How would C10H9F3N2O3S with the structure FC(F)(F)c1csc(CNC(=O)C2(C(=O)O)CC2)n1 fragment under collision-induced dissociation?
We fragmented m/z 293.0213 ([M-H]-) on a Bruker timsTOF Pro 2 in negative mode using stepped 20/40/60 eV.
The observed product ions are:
81.9765 <100%>
88.0011 <2%>
131.9731 <21%> "C4F2NS-"
151.9788 <86%> "C4HF3NS-"
175.0304 <2%>
186.0198 <3%>
189.0131 <8%> "C9H5N2OS-"
189.0284 <5%>
195.0381 <14%>
209.0189 <9%> "C9H6FN2OS-"
215.0445 <17%>
229.0252 <3%> "C9H7F2N2OS-"
249.0320 <70%> "C9H8F3N2OS-"
293.0221 <26%> "C10H8F3N2O3S-"
Collision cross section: 161.5
